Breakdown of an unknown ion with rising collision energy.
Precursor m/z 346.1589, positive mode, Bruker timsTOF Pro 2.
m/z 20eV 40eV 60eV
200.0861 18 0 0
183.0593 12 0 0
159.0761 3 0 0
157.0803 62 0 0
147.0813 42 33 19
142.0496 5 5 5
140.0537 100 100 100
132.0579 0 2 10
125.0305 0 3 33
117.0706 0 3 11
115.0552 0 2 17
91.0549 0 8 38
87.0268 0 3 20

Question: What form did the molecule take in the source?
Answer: [M+H]+
Question: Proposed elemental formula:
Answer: C18H23N3O2S
Question: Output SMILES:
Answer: CCc1cnc(C(C)NC(=O)NC2CCc3c(OC)cccc32)s1
